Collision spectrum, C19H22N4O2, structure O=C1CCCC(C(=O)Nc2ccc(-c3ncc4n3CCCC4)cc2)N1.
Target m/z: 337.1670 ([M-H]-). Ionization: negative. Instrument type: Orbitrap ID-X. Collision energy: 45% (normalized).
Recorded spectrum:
337.1685	25	C19H21N4O2-
212.1194	100	C13H14N3-
183.0802	8	C11H9N3-
124.0401	10	C6H6NO2-
98.0606	6	C5H8NO-
96.0451	15	C5H6NO-
81.0342	7	C5H5O-
58.0293	5	C2H4NO-
41.9981	22	CNO-
